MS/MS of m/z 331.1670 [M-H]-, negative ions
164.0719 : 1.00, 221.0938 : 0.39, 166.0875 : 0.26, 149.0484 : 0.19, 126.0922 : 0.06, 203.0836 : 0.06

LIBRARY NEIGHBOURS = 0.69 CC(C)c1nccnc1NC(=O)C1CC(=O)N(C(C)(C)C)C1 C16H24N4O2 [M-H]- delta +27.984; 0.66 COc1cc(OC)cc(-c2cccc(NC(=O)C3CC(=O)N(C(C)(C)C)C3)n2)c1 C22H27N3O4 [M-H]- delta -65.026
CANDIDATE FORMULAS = C15H25FN2O5 (-1.4 ppm), C11H21F5N6 (-1.5 ppm), C18H24N2O4 (+2.0 ppm), C16H26F2N2OS (+2.7 ppm); 18 CHNOPSFCl formulas within 5 ppm
FORMULA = C18H24N2O4
SMILES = c1cc(C(=O)OC)cc(C)c1NC(=O)CNC(=O)C1CCCCC1
INSTRUMENT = Orbitrap ID-X
COLLISION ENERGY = NCE 45
